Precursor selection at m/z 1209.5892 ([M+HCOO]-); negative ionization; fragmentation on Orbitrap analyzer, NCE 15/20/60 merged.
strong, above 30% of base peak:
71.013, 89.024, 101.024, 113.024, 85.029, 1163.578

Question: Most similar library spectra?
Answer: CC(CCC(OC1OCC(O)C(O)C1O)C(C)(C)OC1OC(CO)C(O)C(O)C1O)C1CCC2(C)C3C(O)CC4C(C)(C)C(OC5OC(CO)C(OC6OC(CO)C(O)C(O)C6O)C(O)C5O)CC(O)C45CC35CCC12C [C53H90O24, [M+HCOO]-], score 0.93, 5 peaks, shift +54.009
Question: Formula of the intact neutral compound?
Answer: C56H92O25
Question: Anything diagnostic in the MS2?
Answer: 113.024 = hexuronic-acid or hexose ring fragment
Question: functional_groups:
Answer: alcohol; glycoside; steroid-type tetracycle
Question: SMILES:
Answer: CC1CCC2(OC1)OC1CC3C4CC=C5CC(OCCC(COC6OC(CO)C(OC7OC(CO)C(O)C(O)C7O)C(O)C6O)COC6OC(CO)C(OC7OC(CO)C(O)C(O)C7O)C(O)C6O)CCC5(C)C4CCC3(C)C1C2C
Question: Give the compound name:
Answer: Glyco-diosgenin
